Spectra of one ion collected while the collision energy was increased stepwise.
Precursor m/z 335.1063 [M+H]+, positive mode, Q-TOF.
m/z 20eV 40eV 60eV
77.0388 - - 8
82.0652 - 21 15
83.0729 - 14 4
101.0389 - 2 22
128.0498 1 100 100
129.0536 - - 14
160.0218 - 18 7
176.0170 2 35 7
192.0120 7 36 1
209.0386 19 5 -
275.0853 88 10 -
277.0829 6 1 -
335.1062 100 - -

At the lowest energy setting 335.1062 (C16H19N2O4S+) is the base peak; at the highest, 128.0498 (C9H6N+) is.
Question: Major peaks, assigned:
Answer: 275.0853 C14H15N2O2S+, 209.0386 C9H9N2O2S+, 192.0120 C9H6NO2S+, 176.0170 C9H6NOS+, 128.0498 C9H6N+, 83.0729 C5H9N+, 82.0652 C5H8N+
Question: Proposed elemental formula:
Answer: C16H18N2O4S
Question: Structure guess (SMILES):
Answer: c1cnc2c(S(=O)(=O)NC3(C(=O)OC)CCCC3)cccc2c1
